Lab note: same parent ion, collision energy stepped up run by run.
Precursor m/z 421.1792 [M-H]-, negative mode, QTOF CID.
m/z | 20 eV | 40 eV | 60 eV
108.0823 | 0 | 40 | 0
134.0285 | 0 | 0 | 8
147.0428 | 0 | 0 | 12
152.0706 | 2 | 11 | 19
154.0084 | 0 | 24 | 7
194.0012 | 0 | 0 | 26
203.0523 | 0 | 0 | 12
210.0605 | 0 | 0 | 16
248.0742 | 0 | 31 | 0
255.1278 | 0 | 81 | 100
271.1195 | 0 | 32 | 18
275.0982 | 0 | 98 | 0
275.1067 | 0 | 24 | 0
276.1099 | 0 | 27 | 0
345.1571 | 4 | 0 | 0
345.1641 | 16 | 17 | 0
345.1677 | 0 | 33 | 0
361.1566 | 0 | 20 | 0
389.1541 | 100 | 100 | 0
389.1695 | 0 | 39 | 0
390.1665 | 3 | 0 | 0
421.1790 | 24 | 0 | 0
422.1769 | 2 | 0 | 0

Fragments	389.1541 C20H25N2O4S-, 345.1641 C19H25N2O2S-, 276.1099 C15H18NO2S-, 248.0742 C13H14NO2S-, 210.0605 C10H12NO2S-, 154.0084 C7H6O2S-, 152.0706 C8H10NO2-, 108.0823 C7H10N-
Formula	C21H30N2O5S
Smiles	COC(=O)C1(NC(=O)CCc2ccc(S(=O)(=O)N3CCCC3)cc2)CCCCC1
